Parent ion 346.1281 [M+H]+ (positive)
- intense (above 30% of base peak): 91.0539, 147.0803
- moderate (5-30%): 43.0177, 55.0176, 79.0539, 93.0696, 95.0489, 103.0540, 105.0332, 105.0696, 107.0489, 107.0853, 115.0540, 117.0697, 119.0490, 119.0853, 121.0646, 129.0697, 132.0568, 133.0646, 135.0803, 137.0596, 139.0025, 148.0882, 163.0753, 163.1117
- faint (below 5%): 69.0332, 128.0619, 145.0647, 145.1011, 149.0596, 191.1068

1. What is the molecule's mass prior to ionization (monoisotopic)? 345.1212
2. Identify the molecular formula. C18H19NO6
3. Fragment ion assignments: 163.0753 C10H11O2+; 147.0803 C10H11O+; 119.0853 C9H11+; 119.0490 C8H7O+; 91.0539 C7H7+
4. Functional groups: carboxylic acid; amide; benzene ring; furan
5. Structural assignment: O=C(NCc1cc2c(cc1OCC)CC(C)O2)c1ccc(C(=O)O)o1
6. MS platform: Orbitrap ID-X
7. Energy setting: NCE 60%
